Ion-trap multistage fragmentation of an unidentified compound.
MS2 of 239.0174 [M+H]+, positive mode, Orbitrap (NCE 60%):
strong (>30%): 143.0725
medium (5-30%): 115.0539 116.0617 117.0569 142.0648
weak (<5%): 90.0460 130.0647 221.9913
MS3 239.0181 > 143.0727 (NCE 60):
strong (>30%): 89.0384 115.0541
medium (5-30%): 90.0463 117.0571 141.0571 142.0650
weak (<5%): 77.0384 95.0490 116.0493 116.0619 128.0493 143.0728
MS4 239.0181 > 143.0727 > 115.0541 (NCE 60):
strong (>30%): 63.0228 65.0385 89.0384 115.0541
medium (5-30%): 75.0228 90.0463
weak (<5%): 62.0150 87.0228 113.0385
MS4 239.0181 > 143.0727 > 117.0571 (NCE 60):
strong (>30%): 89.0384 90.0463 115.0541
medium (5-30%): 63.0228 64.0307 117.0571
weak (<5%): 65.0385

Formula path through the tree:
C10H12BrN2+ -(BrH3N)-> C10H9N+ -(CH2N)-> C9H7+
C10H12BrN2+ -(BrH3N)-> C10H9N+ -(C2H2)-> C8H7N+
FORMULA	C10H11BrN2
CLASS	Indoles and derivatives
NAME	2-(6-bromo-1H-indol-3-yl)ethanamine
SMILES	c12ccc(Br)cc1[nH]cc2CCN
